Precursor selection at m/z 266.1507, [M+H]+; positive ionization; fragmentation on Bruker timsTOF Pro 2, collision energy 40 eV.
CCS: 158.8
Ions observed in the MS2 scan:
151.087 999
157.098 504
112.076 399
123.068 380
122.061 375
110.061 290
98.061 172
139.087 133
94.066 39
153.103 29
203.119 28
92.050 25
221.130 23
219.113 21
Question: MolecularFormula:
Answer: C13H19N3O3
Question: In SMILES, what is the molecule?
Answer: COc1ccnc(CN2CCC(O)(C(N)=O)CC2)c1
